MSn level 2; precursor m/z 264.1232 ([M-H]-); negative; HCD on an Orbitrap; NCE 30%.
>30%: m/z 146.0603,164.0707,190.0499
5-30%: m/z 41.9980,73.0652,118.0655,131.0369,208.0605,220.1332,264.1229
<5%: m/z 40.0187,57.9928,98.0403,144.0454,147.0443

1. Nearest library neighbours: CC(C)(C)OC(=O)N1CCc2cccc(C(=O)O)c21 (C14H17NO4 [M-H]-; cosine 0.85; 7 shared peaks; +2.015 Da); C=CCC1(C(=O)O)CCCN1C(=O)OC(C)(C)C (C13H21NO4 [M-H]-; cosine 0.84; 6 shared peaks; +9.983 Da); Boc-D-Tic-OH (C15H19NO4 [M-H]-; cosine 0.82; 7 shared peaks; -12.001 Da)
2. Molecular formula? C14H19NO4
3. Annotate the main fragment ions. 220.1332 C13H18NO2-, 190.0499 C10H8NO3-, 164.0707 C9H10NO2-, 146.0603 C9H8NO-, 41.9980 CNO-
4. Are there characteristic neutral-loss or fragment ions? 41.9980 = cyanate
5. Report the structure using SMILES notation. CC(NC(=O)OC(C)(C)C)c1cccc(C(=O)O)c1
6. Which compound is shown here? (S)-3-(1-TERT-BUTOXYCARBONYLAMINO-ETHYL)-BENZOIC ACID
